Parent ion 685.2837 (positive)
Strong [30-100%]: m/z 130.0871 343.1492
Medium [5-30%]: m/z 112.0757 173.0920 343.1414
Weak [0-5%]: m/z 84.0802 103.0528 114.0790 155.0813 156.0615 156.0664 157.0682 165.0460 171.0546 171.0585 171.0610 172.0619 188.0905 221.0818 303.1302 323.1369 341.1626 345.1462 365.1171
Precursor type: [2M+H]+. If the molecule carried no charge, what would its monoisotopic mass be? 342.1391. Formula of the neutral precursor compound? C16H20F2N2O4. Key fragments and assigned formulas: 173.0920 C7H13N2O3+, 130.0871 C6H12NO2+, 112.0757 C6H10NO+, 84.0802 C5H10N+. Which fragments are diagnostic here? 84.0802 = tetrahydropyridinium (piperidine type). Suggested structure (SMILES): FC(F)Oc1cccc(C(C)NC(=O)N2CCC(C(=O)O)CC2)c1. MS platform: Bruker timsTOF Pro 2. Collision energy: 40 eV. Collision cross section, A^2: 247.2.
